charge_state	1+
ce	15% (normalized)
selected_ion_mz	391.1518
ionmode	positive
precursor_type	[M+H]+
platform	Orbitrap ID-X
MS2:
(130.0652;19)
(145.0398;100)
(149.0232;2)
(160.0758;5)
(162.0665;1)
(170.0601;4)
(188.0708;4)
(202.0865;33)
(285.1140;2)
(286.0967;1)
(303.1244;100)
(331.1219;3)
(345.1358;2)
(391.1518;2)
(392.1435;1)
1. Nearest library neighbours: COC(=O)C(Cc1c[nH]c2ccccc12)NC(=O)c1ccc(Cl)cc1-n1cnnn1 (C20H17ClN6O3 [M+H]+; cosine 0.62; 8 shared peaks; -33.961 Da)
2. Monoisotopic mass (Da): 390.1440
3. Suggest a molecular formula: C20H18N6O3
4. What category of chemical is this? Benzenoids > Benzene and substituted derivatives > Benzoic acids and derivatives
5. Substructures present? ester, amide, methoxy, benzene ring, indole
6. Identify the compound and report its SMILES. COC(=O)C(Cc1c[nH]c2ccccc12)NC(=O)c1cccc(-n2cnnn2)c1
